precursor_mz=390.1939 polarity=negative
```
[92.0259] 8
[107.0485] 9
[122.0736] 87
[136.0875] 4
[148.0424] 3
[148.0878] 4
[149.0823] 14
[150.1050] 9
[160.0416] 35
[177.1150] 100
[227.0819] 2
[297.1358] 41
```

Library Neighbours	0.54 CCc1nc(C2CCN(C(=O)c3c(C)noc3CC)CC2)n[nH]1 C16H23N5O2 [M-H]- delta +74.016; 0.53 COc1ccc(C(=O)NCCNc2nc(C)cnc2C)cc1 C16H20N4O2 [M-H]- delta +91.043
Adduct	[M-H]-
Formula	C22H25N5O2
Smiles	CCc1nc(C2CCN(C(=O)c3cccc(OCc4cccnc4)c3)CC2)n[nH]1
Instrument	Bruker timsTOF Pro 2
Collision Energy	60 eV
Ccs	195.0
